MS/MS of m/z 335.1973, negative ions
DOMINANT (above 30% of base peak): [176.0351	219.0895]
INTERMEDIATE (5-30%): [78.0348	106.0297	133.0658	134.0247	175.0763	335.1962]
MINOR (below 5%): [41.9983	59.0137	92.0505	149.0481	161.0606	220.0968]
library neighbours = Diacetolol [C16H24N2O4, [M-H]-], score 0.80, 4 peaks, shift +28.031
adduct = [M-H]-
candidate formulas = C16H30F2N2OS (-0.3 ppm), C18H28N2O4 (-1.0 ppm), C11H25F5N6 (-4.5 ppm), C17H31F2O2P (+4.8 ppm); 13 CHNOPSFCl formulas within 5 ppm
formula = C18H28N2O4
groups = amide; ketone; alcohol; secondary amine; benzene ring
smiles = CCCC(=O)Nc1ccc(OCC(O)CNC(C)C)c(C(C)=O)c1
name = acebutolol
instrument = Orbitrap ID-X, MSn scans merged into one pseudo-MS2
collision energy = stepped or merged NCE 20/30/40/60
